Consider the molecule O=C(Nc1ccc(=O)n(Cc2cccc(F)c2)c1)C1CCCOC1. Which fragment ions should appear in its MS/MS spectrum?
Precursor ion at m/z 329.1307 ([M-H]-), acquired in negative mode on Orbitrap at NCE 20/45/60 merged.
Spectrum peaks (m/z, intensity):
* 107.0254 (I=3.1) C5H3N2O-
* 108.0329 (I=6.1) C5H4N2O-
* 135.0199 (I=100.0) C6H3N2O2-
* 220.0849 (I=18.6) C11H12N2O3-
* 329.1308 (I=83.3) C18H18FN2O3-
